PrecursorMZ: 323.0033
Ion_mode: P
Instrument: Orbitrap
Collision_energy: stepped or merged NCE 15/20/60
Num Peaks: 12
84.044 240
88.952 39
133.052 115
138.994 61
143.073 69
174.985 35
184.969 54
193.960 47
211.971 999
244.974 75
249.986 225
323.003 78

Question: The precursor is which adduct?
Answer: [M+H]+
Question: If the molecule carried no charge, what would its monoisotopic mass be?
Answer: 321.9953
Question: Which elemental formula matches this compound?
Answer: C13H11BrN2O3
Question: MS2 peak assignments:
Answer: 249.986 C11H9BrNO+, 211.971 C8H7BrNO+, 143.073 C10H9N+, 133.052 C8H7NO+, 84.044 C4H6NO+
Question: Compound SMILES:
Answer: O=C1CCC(N2Cc3c(Br)cccc3C2=O)C(=O)N1
